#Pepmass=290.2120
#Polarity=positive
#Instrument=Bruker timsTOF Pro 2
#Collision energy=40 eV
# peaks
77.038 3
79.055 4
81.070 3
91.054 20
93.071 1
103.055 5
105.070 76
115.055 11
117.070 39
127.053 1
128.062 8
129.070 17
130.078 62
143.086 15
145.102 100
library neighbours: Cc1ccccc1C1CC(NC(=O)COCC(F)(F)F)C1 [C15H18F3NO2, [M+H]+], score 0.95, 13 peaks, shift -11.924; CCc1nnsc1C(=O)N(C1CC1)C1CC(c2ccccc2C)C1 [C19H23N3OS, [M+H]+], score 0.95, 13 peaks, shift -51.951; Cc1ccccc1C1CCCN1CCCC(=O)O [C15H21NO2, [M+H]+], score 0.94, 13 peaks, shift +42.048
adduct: [M+H]+
candidate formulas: C18H27NO2 (+1.9 ppm), C15H28FNO3 (-2.1 ppm), C11H24FN7O (+7.2 ppm); 6 CHNOPSFCl formulas within 10 ppm
formula: C18H27NO2
precursor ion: C18H28NO2+
smiles: Cc1cccc(C2CC(NCC3(CCO)CCOC3)C2)c1
